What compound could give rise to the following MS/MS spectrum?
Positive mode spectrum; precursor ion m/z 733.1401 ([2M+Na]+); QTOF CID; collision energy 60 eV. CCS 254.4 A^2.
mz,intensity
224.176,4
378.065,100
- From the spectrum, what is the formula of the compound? C15H18ClN3O3S
- So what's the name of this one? 2-(5-chlorothiophen-2-yl)-1-[(2R,4R)-4-methoxy-2-(5-methyl-1,3,4-oxadiazol-2-yl)pyrrolidin-1-yl]propan-1-one
- Top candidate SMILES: COC1CC(c2nnc(C)o2)N(C(=O)C(C)c2ccc(Cl)s2)C1
